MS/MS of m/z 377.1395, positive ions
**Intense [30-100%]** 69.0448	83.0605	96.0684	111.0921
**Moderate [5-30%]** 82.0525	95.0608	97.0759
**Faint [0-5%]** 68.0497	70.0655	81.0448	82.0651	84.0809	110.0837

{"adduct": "[M+H]+", "neutral_mass": "376.1318", "formula": "C16H20N6O3S", "fragments": "111.0921 C6H11N2+, 97.0759 C5H9N2+, 96.0684 C5H8N2+, 83.0605 C4H7N2+, 69.0448 C3H5N2+", "groups": "tertiary amine; sulfonamide; pyridine; piperazine; imidazole", "smiles": "CCN1CCN(S(=O)(=O)c2cnc3onc(C)c3c2)CC1c1ncc[nH]1", "instrument": "Bruker timsTOF Pro 2", "collision_energy": "60 eV", "ccs": "188.5"}
